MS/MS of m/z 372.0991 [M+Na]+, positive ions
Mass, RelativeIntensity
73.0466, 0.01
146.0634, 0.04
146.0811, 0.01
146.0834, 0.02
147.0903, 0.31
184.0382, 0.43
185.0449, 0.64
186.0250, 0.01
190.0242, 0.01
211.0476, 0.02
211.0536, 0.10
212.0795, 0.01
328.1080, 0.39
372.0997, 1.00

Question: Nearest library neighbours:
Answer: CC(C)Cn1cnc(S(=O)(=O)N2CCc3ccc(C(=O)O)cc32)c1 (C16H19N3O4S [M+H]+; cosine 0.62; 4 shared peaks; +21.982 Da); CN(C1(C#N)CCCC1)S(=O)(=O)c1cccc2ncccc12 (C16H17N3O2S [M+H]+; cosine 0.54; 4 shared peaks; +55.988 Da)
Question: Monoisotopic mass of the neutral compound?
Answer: 349.1096
Question: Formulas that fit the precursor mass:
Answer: C16H19N3O4S (+0.7 ppm), C14H21FNO6P (+2.4 ppm), C11H26Cl2N3O3P (+2.9 ppm), C12H26F2NO2PS2 (-3.4 ppm), C14H16FN7OS (-6.4 ppm); 83 CHNOPSFCl formulas within 10 ppm
Question: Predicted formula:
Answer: C16H19N3O4S
Question: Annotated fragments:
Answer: 328.1080 C15H19N3NaO2S+; 211.0536 C9H11N2O2S+; 185.0449 C9H8NNaO2+; 147.0903 C7H12N2Na+
Question: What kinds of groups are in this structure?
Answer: carboxylic acid; aniline nitrogen; sulfonamide; benzene ring; imidazole
Question: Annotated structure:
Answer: CC(C)Cn1cnc(S(=O)(=O)N2CCc3cccc(C(=O)O)c32)c1
Question: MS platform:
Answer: Bruker timsTOF Pro 2
Question: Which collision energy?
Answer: 20/40/60 eV combined
Question: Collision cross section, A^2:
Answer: 183.0
